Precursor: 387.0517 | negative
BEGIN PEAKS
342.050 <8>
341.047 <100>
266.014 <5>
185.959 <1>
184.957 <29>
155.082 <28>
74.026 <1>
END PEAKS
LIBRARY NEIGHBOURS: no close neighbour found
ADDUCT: [M+HCOO]-
CANDIDATE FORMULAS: C15H16Cl2N2O3 (-0.9 ppm), C7H15F4N4O3PS (-1.1 ppm), C11H20Cl2F3O2P (+1.4 ppm), C10H13ClF2N4O5 (-2.2 ppm); 126 CHNOPSFCl formulas within 10 ppm
FORMULA: C15H16Cl2N2O3
FRAGMENTS: 341.047 C15H15Cl2N2O3-, 266.014 C13H10Cl2NO-, 184.957 C8H3Cl2O-, 155.082 C7H11N2O2-
SMILES: O=C1COC2CCN(C(=O)Cc3ccc(Cl)c(Cl)c3)CC2N1
INSTRUMENT: Bruker timsTOF Pro 2
COLLISION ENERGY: stepped 20/40/60 eV
CCS: 187.1
